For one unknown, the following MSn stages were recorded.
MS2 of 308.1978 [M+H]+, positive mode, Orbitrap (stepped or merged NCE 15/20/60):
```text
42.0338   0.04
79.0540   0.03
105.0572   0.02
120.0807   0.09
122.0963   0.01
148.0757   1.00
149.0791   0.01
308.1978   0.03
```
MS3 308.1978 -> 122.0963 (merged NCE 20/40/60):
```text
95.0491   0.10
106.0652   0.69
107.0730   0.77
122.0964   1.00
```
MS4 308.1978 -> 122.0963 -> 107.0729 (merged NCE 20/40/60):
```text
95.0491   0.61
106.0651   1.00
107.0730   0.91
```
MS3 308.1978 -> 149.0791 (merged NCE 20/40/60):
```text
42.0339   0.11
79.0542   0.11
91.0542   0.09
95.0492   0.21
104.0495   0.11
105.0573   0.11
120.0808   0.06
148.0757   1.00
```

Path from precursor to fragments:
C16H26N3O3+ -(C8H14N2O3)-> C8H12N+ -(CH3)-> C7H9N+
Assigned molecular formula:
C16H25N3O3
Can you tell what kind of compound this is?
Benzenoids > Benzene and substituted derivatives > Benzoic acids and derivatives
Resolved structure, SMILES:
CN(C)c1ccc(C(=O)NCCCCCCC(=O)NO)cc1
